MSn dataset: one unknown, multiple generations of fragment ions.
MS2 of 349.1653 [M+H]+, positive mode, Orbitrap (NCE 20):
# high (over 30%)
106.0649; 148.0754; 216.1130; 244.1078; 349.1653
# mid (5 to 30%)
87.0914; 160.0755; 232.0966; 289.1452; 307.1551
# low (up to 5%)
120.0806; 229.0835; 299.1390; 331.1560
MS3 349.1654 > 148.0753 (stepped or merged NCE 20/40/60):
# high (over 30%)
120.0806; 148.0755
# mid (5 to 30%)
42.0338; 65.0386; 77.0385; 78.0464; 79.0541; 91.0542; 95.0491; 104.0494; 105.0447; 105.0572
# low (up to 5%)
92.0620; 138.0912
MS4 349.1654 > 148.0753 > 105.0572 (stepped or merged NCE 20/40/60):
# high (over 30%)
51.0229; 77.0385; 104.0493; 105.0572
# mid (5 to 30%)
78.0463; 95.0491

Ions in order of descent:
C20H21N4O2+ -(C11H11N3O)-> C9H10NO+ -(C2H3O)-> C7H7N+
Q: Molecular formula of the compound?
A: C20H20N4O2
Q: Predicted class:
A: Pyrrolidines / Phenylpyrrolidines
Q: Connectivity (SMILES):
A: CN(C)c1cccc(-c2nc(C3CC(=O)N(c4ccccc4)C3)no2)c1
